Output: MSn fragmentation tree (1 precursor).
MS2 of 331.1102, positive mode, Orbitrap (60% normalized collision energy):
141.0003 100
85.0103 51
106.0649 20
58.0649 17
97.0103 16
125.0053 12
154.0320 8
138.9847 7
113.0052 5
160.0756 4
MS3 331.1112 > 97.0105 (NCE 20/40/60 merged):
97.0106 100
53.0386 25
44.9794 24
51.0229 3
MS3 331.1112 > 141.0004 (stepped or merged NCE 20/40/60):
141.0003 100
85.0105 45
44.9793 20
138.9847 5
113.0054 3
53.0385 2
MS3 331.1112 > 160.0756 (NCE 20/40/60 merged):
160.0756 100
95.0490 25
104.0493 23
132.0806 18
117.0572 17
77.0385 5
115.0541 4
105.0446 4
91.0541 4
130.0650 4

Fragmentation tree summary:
C17H19N2O3S+ -(C12H14N2O3)-> C5H5S+
C17H19N2O3S+ -(C11H14N2O)-> C6H5O2S+
C17H19N2O3S+ -(C7H9NO2S)-> C10H10NO+
PRECURSOR_TYPE: [M+H]+
Molecular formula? C17H18N2O3S
Name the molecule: 3-{[methyl(2-oxo-1-phenylpyrrolidin-3-yl)amino]methyl}thiophene-2-carboxylic acid
Which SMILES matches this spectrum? N(C)(Cc1ccsc1C(=O)O)C1CCN(c2ccccc2)C1=O
